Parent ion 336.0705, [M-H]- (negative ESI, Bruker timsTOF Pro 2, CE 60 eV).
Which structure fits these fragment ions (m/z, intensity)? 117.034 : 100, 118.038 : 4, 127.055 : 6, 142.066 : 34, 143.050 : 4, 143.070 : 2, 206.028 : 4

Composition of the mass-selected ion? C19H14NO3S-
Neutral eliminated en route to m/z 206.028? C9H6O
Suggest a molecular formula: C19H15NO3S
Putative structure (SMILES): O=S(=O)(NCc1cc2ccccc2o1)c1ccc2ccccc2c1
What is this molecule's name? N-[(1-benzofuran-2-yl)methyl]naphthalene-2-sulfonamide
